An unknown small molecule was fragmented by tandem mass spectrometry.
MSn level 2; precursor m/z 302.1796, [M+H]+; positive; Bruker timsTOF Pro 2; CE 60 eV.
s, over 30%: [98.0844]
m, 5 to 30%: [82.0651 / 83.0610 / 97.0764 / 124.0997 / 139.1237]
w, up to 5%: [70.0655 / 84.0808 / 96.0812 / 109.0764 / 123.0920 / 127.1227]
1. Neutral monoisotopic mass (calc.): 301.1714
2. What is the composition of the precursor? C13H22F2N5O+
3. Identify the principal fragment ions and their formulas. 98.0844 C5H10N2+; 97.0764 C5H9N2+; 83.0610 C4H7N2+
4. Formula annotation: C13H21F2N5O
5. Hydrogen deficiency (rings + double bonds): 5
6. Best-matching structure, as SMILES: CCC(C(N)=O)N1CCN(Cc2nccn2C(F)F)CC1
